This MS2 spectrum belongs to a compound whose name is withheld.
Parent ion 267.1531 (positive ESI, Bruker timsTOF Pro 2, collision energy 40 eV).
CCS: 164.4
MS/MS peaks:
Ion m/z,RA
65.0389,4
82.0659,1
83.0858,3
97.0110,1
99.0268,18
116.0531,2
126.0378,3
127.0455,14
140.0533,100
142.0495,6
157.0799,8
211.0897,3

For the [M+H]+ case the neutral comes to 267.1531 - 1.0073 = 266.1458 Da.
Mass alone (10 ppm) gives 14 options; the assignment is C14H22N2OS, error +2.0 ppm, RDBE 5.
Interpretation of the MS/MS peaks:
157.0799 C7H13N2S+, loss of C7H10O
140.0533 C7H10NS+, loss of C7H13NO
127.0455 C6H9NS+, loss of C8H14NO
126.0378 C6H8NS+, loss of C8H15NO
65.0389 C5H5+, loss of C9H18N2OS
Substructures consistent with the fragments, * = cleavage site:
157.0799 *NCCc1sc(C)nc1C
140.0533 *CCc1sc(C)nc1C
127.0455 *Cc1sc(C)nc1C
126.0378 *Cc1sc(C)nc1C
ID: Cc1nc(C)c(CCNC(=O)C2CC(C)(C)C2)s1  FORMULA: C14H22N2OS
